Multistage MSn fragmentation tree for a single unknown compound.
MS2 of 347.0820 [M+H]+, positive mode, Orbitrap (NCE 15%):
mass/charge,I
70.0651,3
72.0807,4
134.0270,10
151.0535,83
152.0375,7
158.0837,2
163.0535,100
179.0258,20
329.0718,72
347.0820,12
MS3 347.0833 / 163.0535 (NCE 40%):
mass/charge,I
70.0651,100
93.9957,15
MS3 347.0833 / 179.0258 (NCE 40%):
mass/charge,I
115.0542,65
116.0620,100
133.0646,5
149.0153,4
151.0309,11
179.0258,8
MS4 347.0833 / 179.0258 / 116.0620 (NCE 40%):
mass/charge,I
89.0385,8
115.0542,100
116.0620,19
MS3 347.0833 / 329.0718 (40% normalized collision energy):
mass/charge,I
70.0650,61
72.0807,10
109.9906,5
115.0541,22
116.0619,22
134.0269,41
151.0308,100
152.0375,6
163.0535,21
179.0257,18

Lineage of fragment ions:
C14H20ClN2O4S+, minus C9H9ClO2 gives C5H11N2O2S+
C14H20ClN2O4S+, minus C4H12N2O3S gives C10H8ClO+, minus CClO gives C9H8+
C14H20ClN2O4S+, minus H2O gives C14H18ClN2O3S+
{"formula": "C14H19ClN2O4S", "smiles": "O=C(O)C(CNS(=O)(=O)N1CCCC1)Cc1ccc(Cl)cc1", "name": "2-[(4-chlorophenyl)methyl]-3-[(pyrrolidine-1-sulfonyl)amino]propanoic acid"}
